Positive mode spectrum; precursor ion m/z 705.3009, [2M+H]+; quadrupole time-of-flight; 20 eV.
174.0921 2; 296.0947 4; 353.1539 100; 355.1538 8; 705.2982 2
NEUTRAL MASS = 352.1457
FORMULA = C17H24N2O4S
RDBE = 7
SMILES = COCCS(=O)(=O)N(Cc1ccc(C(=O)NC2CC2)cc1)C1CC1
